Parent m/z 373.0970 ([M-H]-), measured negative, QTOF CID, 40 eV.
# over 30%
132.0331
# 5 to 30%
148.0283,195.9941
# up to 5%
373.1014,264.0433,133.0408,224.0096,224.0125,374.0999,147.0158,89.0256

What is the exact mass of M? 374.1049. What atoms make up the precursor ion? C17H17N4O4S-. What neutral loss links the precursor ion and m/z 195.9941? C10H13N2O. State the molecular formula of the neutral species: C17H18N4O4S. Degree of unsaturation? 11. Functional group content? sulfonamide; benzene ring; pyridine; pyrrolidine; imidazole. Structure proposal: Cc1ncccc1OC1CCN(S(=O)(=O)c2ccc3[nH]c(=O)[nH]c3c2)C1.
